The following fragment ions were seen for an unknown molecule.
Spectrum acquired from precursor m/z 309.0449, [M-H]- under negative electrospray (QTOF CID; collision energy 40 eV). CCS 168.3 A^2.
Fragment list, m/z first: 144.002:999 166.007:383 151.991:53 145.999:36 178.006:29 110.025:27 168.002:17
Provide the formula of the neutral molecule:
C14H12ClFN2O3
Deduced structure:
O=C(CCNC(=O)c1ccco1)Nc1ccc(Cl)cc1F
